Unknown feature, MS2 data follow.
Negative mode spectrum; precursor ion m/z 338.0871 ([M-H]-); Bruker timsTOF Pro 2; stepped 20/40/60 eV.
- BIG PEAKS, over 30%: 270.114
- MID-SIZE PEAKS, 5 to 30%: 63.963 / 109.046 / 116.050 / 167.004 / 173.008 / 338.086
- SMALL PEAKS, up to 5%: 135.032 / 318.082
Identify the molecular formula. C16H18FNO4S
Suggested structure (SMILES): COc1ccc(OC)c(CNS(=O)(=O)Cc2ccccc2F)c1
